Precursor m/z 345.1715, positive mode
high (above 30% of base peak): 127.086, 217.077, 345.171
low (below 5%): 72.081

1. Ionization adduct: [M+H]+
2. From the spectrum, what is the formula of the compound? C18H21FN4O2
3. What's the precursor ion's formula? C18H22FN4O2+
4. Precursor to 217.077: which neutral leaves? C6H12N2O
5. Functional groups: amide; lactam; benzene ring; piperazine; pyrazole; aryl fluoride
6. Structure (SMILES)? Cc1nn(-c2ccc(F)cc2)c(C)c1C(=O)N1CC(=O)N(C)C(C)C1
7. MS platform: Orbitrap ID-X
8. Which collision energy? NCE 20%
